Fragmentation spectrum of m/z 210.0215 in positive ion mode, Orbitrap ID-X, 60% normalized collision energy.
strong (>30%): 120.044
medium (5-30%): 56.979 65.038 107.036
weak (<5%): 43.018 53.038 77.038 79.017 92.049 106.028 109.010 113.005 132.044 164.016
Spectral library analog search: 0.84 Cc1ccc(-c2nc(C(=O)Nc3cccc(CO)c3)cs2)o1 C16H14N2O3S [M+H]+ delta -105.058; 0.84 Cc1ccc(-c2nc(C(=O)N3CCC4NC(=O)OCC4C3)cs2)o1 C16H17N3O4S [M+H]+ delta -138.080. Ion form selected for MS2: [M+H]+. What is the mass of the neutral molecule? 209.0147. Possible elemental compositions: C7H9F2NS2 (-1.1 ppm), C9H7NO3S (-2.1 ppm), C6H5F2NO5 (+3.1 ppm); 4 CHNOPSFCl formulas within 5 ppm. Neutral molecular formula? C9H7NO3S. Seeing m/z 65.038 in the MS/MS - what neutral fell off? C4H3NO3S. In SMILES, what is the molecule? O=C(O)c1csc(-c2ccc(C)o2)n1.
